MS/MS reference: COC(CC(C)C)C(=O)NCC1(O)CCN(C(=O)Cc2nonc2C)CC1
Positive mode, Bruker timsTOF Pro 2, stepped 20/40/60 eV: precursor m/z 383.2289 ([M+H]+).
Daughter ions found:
intense (over 30%) at m/z 96.081 [C6H10N+], 220.109 [C11H14N3O2+], 237.135 [C11H17N4O2+], 365.219 [C18H29N4O4+].
moderate (5 to 30%) at m/z 101.097 [C6H13O+], 163.087, 180.114 [C9H14N3O+], 212.165 [C12H22NO2+], 241.191 [C13H25N2O2+], 305.198 [C16H25N4O2+].
faint (up to 5%) at m/z 224.165 [C13H22NO2+], 383.230 [C18H31N4O5+].
Collision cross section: 194.0
